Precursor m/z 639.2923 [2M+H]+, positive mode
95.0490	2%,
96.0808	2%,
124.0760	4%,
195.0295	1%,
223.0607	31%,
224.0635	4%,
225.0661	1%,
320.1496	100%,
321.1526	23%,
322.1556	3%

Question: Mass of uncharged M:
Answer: 319.1420
Question: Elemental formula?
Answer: C17H21NO5
Question: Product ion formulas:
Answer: 320.1496 C17H22NO5+; 223.0607 C11H11O5+; 124.0760 C7H10NO+
Question: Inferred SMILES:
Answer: C=C1CCN(C(=O)c2ccc(OCC(=O)O)c(OCC)c2)CC1
Question: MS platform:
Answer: Bruker timsTOF Pro 2
Question: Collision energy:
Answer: stepped 20/40/60 eV
Question: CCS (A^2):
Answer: 242.8
